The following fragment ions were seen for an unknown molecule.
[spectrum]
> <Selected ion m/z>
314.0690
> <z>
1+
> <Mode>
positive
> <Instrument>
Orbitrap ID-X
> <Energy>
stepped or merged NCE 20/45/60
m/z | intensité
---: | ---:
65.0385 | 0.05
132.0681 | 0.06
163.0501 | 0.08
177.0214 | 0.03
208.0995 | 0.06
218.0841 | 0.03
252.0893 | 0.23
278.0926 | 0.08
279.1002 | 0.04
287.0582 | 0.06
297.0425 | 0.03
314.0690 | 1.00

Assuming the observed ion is [M+H]+, M is 314.0690 - 1.0073 = 313.0617 Da.
Formula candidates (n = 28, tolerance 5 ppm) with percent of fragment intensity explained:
C16H12ClN3O2 -0.3 ppm, 100%
C15H12N3O3P +0.3 ppm, 84%
C7H14ClFN7O2P -0.6 ppm, 100%
Result: C16H12ClN3O2 (-0.3 ppm, RDBE 12). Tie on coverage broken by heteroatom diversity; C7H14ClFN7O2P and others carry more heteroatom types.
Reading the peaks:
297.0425 C16H10ClN2O2+, loss of ammonia (H3N)
279.1002 C16H13N3O2+, loss of a chlorine radical (Cl)
278.0926 C16H12N3O2+, loss of hydrogen chloride (ClH)
Portions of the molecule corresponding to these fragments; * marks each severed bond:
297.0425 *c1c(-c2ccc(Cl)cc2)cnn1-c1ccc(C(=O)O)cc1
279.1002 *c1ccc(-c2cnn(-c3ccc(C(=O)O)cc3)c2N)cc1
278.0926 *c1ccc(-c2cnn(-c3ccc(C(=O)O)cc3)c2N)cc1
Record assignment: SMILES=Nc1c(-c2ccc(Cl)cc2)cnn1-c1ccc(C(=O)O)cc1; formula=C16H12ClN3O2
Compound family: Organoheterocyclic compounds > Azoles > Pyrazoles
